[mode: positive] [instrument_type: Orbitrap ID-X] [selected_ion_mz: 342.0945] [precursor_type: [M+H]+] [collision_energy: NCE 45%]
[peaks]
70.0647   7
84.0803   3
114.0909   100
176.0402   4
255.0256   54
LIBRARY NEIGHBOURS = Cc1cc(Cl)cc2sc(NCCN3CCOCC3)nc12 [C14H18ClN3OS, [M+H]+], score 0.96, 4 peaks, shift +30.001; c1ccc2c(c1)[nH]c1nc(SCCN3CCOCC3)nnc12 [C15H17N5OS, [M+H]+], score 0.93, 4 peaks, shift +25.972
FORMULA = C14H19N3O3S2
SMILES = C(CN1CCOCC1)Nc1nc2c(S(C)(=O)=O)cccc2s1
